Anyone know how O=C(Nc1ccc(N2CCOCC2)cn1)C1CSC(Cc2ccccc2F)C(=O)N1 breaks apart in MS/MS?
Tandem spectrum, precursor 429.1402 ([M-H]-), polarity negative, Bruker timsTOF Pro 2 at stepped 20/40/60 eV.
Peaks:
Tall (30-100%) at m/z 178.0988 [C9H12N3O-],429.1405 [C21H22FN4O3S-].
Medium (5-30%) at m/z 132.0566 [C7H6N3-],144.0457 [C9H6NO-],178.0333 [C9H8NOS-],184.0402 [C11H6NO2-],187.0223 [C11H7OS-],204.0480 [C11H10NOS-],247.1210,250.0348 [C12H9FNO2S-],275.1152 [C13H15N4O3-],395.1530 [C21H20FN4O3-].
Short (0-5%) at m/z 120.0560 [C6H6N3-],133.0113 [C8H5S-],135.0274 [C8H7S-],190.0670,207.0283 [C11H8FOS-],218.0931 [C11H12N3O2-],264.0816,383.1523 [C20H20FN4O3-].
